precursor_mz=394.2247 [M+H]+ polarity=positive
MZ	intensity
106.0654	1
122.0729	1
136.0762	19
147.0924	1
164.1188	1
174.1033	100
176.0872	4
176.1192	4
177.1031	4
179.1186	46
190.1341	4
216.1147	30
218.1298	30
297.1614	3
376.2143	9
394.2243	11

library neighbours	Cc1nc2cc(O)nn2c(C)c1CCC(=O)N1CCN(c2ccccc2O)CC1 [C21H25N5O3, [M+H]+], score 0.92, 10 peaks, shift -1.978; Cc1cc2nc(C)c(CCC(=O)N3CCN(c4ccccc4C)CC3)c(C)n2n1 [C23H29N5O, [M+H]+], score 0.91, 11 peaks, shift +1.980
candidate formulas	C22H27N5O2 (+2.4 ppm), C17H28ClN9 (+4.6 ppm), C17H27F4N5O (+5.7 ppm); 45 CHNOPSFCl formulas within 10 ppm
formula	C22H27N5O2
fragments	216.1147 C12H14N3O+; 179.1186 C10H15N2O+; 174.1033 C10H12N3+
smiles	Cc1cc2nc(C)c(CCC(=O)N3CCN(c4ccccc4O)CC3)c(C)n2n1
instrument	Bruker timsTOF Pro 2
collision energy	40 eV
ccs	198.7
